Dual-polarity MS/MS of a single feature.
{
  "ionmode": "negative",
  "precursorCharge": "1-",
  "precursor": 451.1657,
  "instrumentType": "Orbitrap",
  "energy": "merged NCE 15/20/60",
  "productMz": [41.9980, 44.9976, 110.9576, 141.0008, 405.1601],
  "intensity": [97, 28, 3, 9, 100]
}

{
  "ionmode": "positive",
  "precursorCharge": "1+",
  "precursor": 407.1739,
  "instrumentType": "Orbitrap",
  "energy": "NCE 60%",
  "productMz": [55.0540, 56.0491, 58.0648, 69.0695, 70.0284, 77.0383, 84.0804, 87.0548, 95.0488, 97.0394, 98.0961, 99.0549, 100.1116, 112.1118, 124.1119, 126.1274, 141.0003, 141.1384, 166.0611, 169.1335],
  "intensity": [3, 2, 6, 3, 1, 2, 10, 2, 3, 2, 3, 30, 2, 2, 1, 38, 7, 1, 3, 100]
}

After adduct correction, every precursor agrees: 406.1675 from 451.1657 as [M+HCOO]-; 406.1666 from 407.1739 as [M+H]+.
Molecular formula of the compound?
C19H26N4O4S
Determine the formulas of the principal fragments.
from the [M+H]+ precursor, 169.1335 C9H17N2O+, 141.0003 C6H5O2S+, 126.1274 C8H16N+, 99.0549 C4H7N2O+, 84.0804 C5H10N+
SMILES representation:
CC1CCN(CCNC(=O)c2nc(CCS(=O)(=O)c3ccccc3)no2)CC1
Record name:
3-[2-(BENZENESULFONYL)ETHYL]-N-[2-(4-METHYLPIPERIDIN-1-YL)ETHYL]-1,2,4-OXADIAZOLE-5-CARBOXAMIDE
